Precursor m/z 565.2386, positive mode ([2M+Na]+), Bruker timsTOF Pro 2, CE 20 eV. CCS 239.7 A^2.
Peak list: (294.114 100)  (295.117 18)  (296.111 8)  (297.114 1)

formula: C13H21NO3S
fragments: 294.114 C13H21NNaO3S+
